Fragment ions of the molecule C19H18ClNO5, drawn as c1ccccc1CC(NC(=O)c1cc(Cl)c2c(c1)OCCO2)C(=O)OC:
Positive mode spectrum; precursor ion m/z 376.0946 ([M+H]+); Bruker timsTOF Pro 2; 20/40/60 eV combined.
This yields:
{"mz": 197.0007, "i": 100}
{"mz": 140.9747, "i": 20}
{"mz": 169.0058, "i": 11}
{"mz": 112.9797, "i": 6}
{"mz": 316.0737, "i": 4}
{"mz": 113.0161, "i": 4}
{"mz": 376.0946, "i": 3}
Collision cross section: 183.0
